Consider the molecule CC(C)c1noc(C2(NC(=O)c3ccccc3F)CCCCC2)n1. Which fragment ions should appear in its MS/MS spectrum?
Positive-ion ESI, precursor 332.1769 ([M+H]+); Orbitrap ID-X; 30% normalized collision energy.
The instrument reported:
30-100%: [193.1336 / 123.0241 / 220.1135 / 140.0506]
5-30%: [81.0698 / 109.0647]
0-5%: [332.1771 / 151.0866]
